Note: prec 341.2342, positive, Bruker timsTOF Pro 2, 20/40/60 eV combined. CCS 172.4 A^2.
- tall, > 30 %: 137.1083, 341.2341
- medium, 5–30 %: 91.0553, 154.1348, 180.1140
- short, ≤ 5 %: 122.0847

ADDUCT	[M+H]+
FORMULA	C20H28N4O
DIAGNOSTIC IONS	91.0553 = benzyl/tropylium
GROUPS	urea; benzene ring; pyrazole
SMILES	Cc1nn(C)c(C)c1CCNC(=O)NCC1CC(c2ccccc2)C1
